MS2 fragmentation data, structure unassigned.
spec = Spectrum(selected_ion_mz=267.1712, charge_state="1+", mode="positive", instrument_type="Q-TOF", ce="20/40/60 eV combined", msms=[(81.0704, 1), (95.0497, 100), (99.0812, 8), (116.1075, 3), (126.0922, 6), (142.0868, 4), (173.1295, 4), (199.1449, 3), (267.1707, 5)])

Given [M+H]+, one obtains M = 267.1712 - 1.0073 = 266.1639 Da.
10 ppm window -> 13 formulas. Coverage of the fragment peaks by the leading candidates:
C7H22N8OS +0.7 ppm, 14%
C11H23FN2O4 -1.0 ppm, 11%
C14H22N2O3 +3.3 ppm, 100%
C8H23N6O2P +7.2 ppm, 20%
C7H19FN8O2 +9.1 ppm, 17%
Result: C14H22N2O3 explains the most MS/MS signal at +3.3 ppm, RDBE 5.
Sub-formulas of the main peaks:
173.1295 C8H17N2O2+, loss of C6H6O
142.0868 C7H12NO2+, loss of C7H11NO
126.0922 C7H12NO+, loss of C7H11NO2
99.0812 C6H11O+, loss of C8H12N2O2
95.0497 C6H7O+, loss of C8H16N2O2
Q: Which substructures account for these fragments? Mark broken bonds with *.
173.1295 *N(C)C(=O)NCC1CCOCC1
142.0868 *C(=O)NCC1CCOCC1
126.0922 *N(C)C(C)c1ccco1
99.0812 *CC1CCOCC1
Identified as CC(c1ccco1)N(C)C(=O)NCC1CCOCC1 (molecular formula C14H22N2O3).
